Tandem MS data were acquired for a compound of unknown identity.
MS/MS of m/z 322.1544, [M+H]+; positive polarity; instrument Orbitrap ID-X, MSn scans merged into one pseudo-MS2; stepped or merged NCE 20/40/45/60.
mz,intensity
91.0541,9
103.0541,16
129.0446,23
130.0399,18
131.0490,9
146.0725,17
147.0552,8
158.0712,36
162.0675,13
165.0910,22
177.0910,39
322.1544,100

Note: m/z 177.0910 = C11H13O2+
Proposed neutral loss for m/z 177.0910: C8H7N3
Substructure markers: 91.0541 = benzyl/tropylium
State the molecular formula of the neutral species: C19H19N3O2
Structure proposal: COc1cc2c(cc1OC)CN(c1cnc3ccccc3n1)CC2
Compound: 2-(6,7-dimethoxy-1,2,3,4-tetrahydroisoquinolin-2-yl)quinoxaline
